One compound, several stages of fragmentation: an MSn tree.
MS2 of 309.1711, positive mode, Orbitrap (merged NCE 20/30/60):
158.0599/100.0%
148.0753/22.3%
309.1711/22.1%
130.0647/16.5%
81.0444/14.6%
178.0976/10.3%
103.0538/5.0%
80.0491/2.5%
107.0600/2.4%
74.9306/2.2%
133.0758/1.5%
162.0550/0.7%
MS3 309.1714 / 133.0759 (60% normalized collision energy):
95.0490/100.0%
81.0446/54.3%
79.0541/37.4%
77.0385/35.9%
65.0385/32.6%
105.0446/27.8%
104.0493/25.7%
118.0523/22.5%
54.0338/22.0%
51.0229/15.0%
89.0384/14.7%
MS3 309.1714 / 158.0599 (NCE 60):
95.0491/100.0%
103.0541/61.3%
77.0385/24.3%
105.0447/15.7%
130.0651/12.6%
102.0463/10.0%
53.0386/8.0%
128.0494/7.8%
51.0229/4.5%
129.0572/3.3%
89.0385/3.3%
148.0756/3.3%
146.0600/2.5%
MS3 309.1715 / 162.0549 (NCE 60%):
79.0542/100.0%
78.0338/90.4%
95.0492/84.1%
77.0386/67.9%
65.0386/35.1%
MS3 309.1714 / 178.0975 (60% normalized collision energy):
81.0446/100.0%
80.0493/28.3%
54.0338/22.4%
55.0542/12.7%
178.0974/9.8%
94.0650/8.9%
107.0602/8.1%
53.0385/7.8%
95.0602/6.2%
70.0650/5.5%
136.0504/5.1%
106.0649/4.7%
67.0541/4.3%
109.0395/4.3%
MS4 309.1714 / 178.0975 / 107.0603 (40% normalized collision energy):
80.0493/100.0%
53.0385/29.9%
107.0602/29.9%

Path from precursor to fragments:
C18H21N4O+, minus C10H12N2O gives C8H9N2+
C18H21N4O+, minus C8H13N3 gives C10H8NO+
C18H21N4O+, minus C9H9N gives C9H12N3O+, minus C3H5NO gives C6H7N2+
Give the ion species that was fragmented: [M+H]+. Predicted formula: C18H20N4O. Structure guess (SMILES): Cn1ccc2c(C(=O)N3CCCC(c4cn[nH]c4)C3)cccc21.
